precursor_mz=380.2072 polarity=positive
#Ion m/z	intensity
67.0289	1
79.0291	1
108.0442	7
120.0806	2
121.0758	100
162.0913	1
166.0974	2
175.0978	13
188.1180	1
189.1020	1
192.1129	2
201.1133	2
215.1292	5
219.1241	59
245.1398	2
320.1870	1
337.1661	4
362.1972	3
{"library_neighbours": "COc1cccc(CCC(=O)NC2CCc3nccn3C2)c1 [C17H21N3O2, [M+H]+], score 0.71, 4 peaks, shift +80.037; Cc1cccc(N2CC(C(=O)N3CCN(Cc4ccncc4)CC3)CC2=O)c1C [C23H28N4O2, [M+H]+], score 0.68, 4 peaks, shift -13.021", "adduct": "[M+H]+", "formula": "C21H25N5O2", "groups": "amide, ketone, aniline nitrogen, benzene ring, piperazine, pyrrolidine, pyrimidine", "smiles": "CC(=O)c1ccc(N2CCN(C(=O)c3cc(N4CCCC4)ncn3)CC2)cc1", "instrument": "Orbitrap ID-X", "collision_energy": "NCE 60%"}
